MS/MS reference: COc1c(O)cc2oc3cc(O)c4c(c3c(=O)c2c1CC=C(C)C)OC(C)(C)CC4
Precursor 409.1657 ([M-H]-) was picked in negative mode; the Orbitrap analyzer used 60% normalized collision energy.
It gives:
[121.0289, 3]; [165.0184, 2]; [283.0237, 28] "C15H7O6-"; [295.0237, 100]; [321.0759, 6] "C19H13O5-"; [337.0709, 4] "C19H13O6-"; [338.0788, 2] "C19H14O6-"; [339.0864, 14] "C19H15O6-"; [351.0863, 36] "C20H15O6-"
